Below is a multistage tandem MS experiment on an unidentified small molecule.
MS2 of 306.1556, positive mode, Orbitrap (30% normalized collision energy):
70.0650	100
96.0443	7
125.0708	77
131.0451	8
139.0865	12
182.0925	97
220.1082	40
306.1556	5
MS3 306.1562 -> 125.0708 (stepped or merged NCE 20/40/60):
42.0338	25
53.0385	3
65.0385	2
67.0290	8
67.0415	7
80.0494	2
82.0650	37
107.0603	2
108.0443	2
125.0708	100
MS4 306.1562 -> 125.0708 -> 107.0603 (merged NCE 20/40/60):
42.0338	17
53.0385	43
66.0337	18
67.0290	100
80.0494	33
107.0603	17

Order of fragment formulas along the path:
C14H20N5O3+ -(C8H11N3O2)-> C6H9N2O+ -(H2O)-> C6H7N2+
- Which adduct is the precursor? [M+H]+
- Determine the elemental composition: C14H19N5O3
- Top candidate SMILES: Cc1cc(C)nc(OC2CCN(C(=O)N3CCNC3=O)C2)n1
